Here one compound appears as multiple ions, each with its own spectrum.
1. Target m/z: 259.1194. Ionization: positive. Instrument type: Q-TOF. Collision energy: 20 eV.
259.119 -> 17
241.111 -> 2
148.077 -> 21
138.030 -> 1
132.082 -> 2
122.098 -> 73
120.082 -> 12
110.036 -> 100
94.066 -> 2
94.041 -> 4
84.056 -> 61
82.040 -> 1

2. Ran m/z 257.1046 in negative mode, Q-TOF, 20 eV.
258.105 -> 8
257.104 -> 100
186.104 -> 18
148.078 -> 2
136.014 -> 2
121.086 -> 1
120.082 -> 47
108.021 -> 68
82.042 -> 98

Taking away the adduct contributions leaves 258.1121 from 259.1194 as [M+H]+; 258.1119 from 257.1046 as [M-H]-.
1. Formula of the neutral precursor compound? C13H14N4O2
2. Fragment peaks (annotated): from the [M+H]+ precursor, 148.077 C9H10NO+; 122.098 C8H12N+; 120.082 C8H10N+; 110.036 C4H4N3O+; 84.056 C3H6N3+
3. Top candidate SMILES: CCc1ccc(NC(=O)C(=O)Nc2cc[nH]n2)cc1
4. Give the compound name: N'-(4-ethylphenyl)-N-(1H-pyrazol-3-yl)ethanediamide
